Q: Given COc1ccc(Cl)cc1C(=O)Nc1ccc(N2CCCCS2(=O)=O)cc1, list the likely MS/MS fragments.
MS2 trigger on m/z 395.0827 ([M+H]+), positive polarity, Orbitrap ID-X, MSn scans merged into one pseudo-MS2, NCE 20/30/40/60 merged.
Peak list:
LARGE, > 30 %: m/z 125.9865 169.0051 395.0834
MEDIUM, 5–30 %: m/z 63.0228 75.0228 81.0334 97.9916 110.9995 129.0100 139.0056 302.0824
SMALL, ≤ 5 %: m/z 77.0384 113.0151 153.9814 171.9921 276.0665
